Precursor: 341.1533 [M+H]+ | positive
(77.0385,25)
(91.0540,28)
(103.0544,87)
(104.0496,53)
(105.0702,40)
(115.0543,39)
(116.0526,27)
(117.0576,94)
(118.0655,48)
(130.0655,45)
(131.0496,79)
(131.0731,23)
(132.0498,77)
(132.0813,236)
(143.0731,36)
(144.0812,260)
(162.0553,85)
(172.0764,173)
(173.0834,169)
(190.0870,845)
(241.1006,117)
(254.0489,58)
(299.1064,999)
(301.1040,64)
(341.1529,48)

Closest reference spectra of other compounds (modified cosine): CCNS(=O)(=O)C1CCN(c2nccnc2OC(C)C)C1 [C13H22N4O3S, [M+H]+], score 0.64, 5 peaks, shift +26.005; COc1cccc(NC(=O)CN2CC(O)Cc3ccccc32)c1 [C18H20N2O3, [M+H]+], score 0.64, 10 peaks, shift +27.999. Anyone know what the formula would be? C16H24N2O4S. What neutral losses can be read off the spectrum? C3H6 (propene) to 299.1064. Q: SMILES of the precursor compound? N(C)(C)S(=O)(=O)c1ccc2c(c1)N(C(=O)COC(C)C)CCC2. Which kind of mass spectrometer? Bruker timsTOF Pro 2. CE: stepped 20/40/60 eV. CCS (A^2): 181.6.
